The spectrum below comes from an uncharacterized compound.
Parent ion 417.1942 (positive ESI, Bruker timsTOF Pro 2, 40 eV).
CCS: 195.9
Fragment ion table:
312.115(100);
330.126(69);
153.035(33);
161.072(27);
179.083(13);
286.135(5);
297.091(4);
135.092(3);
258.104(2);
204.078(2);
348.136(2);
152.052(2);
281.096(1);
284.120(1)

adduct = [M+H]+
neutral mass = 416.1860
fragments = 330.126 C17H17FN3O3+, 312.115 C17H15FN3O2+, 286.135 C16H17FN3O+, 153.035 C8H6FO2+
formula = C21H25FN4O4
smiles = COc1cccc(F)c1C(=O)NCC1CCn2ncc(C(=O)N3CCOCC3)c2C1
name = 2-fluoro-6-methoxy-N-{[3-(morpholine-4-carbonyl)-4H,5H,6H,7H-pyrazolo[1,5-a]pyridin-5-yl]methyl}benzamide
